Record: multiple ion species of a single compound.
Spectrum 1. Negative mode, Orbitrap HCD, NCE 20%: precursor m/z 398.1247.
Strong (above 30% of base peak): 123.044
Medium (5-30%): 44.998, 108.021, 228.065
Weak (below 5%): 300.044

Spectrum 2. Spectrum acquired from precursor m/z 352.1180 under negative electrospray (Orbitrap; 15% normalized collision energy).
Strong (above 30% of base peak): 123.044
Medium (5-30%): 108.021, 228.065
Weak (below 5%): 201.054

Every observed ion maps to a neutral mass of 353.1265 from 398.1247 as [M+HCOO]-, 353.1253 from 352.1180 as [M-H]-.
{"formula": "C20H19NO5", "fragments": "from the [M+HCOO]- precursor, 44.998 CHO2-", "smiles": "c1cc(C(=O)OC)ccc1C(=O)NCC#CCOc1ccccc1OC"}
